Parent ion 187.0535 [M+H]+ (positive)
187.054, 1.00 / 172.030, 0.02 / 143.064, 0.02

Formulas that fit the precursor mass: C7H10N2O2S (-0.4 ppm), C6H12ClFO3 (+1.7 ppm), C5H12FO4P (+2.7 ppm), C7H7F5 (-3.1 ppm), C15H6 (-3.9 ppm); 6 CHNOPSFCl formulas within 5 ppm
Candidate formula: C7H10N2O2S
Which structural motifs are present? carboxylic acid, thiazole
Candidate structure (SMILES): Cc1nc(N(C)C)sc1C(=O)O
Instrument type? Orbitrap ID-X
Collision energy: 20% (normalized)
